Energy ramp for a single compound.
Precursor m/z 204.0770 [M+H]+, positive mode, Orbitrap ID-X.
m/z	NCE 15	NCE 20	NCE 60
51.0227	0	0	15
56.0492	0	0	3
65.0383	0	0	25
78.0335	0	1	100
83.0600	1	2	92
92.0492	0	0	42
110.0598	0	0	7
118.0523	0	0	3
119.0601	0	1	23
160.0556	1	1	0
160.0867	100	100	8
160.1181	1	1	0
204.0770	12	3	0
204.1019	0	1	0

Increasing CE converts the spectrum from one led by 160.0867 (C9H10N3+) to one led by 78.0335 (C5H4N+).
1. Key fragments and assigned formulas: 160.0867 C9H10N3+, 83.0600 C4H7N2+, 78.0335 C5H4N+
2. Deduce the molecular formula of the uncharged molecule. C10H9N3O2
3. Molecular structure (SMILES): Cc1nccn1-c1ccnc(C(=O)O)c1
